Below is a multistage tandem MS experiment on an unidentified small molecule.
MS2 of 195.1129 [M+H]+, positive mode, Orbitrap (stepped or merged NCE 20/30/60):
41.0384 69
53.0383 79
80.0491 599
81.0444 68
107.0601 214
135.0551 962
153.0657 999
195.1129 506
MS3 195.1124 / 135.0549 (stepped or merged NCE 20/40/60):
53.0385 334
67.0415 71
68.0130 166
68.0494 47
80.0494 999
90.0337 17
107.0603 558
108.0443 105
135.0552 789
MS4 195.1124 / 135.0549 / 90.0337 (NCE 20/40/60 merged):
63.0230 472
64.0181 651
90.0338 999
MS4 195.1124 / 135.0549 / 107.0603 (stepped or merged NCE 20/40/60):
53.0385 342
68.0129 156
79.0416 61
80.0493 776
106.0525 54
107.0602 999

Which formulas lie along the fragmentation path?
C10H15N2O2+, minus C3H8O gives C7H7N2O+, minus CH3NO gives C6H4N+
C10H15N2O2+, minus C3H8O gives C7H7N2O+, minus CO gives C6H7N2+
- Deduce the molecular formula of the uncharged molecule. C10H14N2O2
- Structure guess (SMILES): CC(C)n1ncc(C(=O)O)c1C1CC1
